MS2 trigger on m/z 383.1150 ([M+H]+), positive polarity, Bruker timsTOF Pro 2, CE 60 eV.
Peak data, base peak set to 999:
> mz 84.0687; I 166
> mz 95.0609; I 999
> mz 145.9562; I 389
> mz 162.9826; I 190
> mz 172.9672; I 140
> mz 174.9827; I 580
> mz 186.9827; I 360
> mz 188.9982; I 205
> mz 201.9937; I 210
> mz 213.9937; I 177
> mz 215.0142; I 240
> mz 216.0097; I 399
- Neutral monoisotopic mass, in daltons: 382.1076
- Loss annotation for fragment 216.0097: C8H13N3O
- Predicted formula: C16H20Cl2N6O
- Substructures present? amide; secondary amine; aniline nitrogen; pyridine; piperazine; pyrazole; aryl chloride
- Annotated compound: 1-[4-(3,5-dichloropyridin-2-yl)piperazin-1-yl]-2-(1-methyl-1H-pyrazol-4-yl)-2-(methylamino)ethan-1-one
- Report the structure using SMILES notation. CNC(C(=O)N1CCN(c2ncc(Cl)cc2Cl)CC1)c1cnn(C)c1
